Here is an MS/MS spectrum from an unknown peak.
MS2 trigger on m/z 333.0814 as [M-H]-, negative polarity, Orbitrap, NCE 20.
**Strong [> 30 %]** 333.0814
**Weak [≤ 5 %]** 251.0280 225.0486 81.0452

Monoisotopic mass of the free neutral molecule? 334.0888. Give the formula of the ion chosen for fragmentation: C18H13N4OS-. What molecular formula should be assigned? C18H14N4OS. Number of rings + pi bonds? 14. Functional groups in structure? amide; benzene ring; pyrazole; thiazole. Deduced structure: n1(C)nccc1C(=O)Nc1ccc(-c2nc3ccccc3s2)cc1.
